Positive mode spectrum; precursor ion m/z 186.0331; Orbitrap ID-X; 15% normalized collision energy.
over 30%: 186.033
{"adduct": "[M+H]+", "candidate_formulas": "C6H7N3O2S (-0.4 ppm), C5H9ClFNO3 (+1.8 ppm), C4H9FNO4P (+2.7 ppm)", "formula": "C6H7N3O2S", "precursor_ion": "C6H8N3O2S+"}
